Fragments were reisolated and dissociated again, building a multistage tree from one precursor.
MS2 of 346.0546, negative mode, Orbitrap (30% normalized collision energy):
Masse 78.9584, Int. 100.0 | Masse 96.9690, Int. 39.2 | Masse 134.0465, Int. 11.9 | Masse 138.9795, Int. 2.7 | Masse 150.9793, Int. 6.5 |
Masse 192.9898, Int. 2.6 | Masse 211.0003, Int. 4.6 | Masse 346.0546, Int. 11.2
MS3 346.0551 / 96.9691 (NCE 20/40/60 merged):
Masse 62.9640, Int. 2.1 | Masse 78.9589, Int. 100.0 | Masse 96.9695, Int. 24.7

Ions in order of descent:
C10H13N5O7P-, minus C10H11N5O3 gives H2O4P-
Which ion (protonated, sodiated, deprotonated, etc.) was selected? [M-H]-. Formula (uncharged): C10H14N5O7P. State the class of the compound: Purine nucleotides / Purine ribonucleotides. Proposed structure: Nc1ncnc2c1ncn2C1OC(COP(=O)(O)O)C(O)C1O. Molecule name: 5'-adenylic acid.
